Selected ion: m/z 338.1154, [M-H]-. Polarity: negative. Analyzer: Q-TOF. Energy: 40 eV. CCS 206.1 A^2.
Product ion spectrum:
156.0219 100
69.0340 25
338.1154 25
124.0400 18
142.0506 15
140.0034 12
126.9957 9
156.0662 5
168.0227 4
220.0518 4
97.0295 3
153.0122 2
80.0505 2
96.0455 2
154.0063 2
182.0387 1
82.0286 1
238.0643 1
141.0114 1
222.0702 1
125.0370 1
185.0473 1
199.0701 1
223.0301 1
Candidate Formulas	C17H22ClNO4 (-3.1 ppm), C10H22ClN7O2S (-5.1 ppm), C18H18ClN5 (-7.1 ppm), C9H20F3N3O7 (-7.8 ppm); 61 CHNOPSFCl formulas within 10 ppm
Formula	C17H22ClNO4
Fragments	156.0219 C7H7ClNO-; 124.0400 C6H6NO2-; 69.0340 C4H5O-
Smiles	O=C(O)C1(O)CCN(Cc2cc(Cl)ccc2OCC2CC2)CC1
